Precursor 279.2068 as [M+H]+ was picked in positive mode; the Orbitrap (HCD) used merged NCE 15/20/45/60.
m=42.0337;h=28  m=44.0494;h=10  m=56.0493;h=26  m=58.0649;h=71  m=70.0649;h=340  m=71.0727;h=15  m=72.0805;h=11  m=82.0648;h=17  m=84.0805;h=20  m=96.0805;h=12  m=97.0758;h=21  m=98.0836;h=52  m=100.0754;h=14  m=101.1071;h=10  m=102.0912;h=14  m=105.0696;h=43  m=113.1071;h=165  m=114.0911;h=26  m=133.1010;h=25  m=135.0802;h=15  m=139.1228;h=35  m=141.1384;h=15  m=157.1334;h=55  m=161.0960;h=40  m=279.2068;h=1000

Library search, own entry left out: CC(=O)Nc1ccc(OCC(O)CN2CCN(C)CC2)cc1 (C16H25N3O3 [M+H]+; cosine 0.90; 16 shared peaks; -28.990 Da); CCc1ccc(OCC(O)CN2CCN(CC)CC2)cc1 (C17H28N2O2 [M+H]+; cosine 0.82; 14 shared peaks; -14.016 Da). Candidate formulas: C16H26N2O2 (+0.3 ppm), C9H26N8S (-2.1 ppm), C11H27ClN6 (+3.4 ppm), C13H27FN2O3 (-3.8 ppm). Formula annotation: C16H26N2O2. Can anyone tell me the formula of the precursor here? C16H27N2O2+. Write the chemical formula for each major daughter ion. 157.1334 C8H17N2O+, 113.1071 C6H13N2+, 98.0836 C5H10N2+, 70.0649 C4H8N+, 58.0649 C3H8N+. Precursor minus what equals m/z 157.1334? C8H10O. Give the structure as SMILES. Cc1cccc(OCC(O)CN2CCN(C)CC2)c1C.
